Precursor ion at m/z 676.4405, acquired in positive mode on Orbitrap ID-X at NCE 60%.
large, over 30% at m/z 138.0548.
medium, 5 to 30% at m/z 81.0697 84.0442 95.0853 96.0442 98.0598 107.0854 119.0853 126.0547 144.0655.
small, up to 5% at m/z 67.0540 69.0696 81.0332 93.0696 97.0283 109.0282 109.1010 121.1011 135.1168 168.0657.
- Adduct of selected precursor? [M+H]+
- What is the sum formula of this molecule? C38H61NO9
- Translate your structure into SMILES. O1C(CO)C(O)C(O)C(NC(C)=O)C1OC1CCC2(C)C(CCC3(C)C2CC=C2C4CC(C)(C)CCC4(C(=O)O)C(O)CC23C)C1(C)C
- Genus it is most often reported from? Tetrapleura
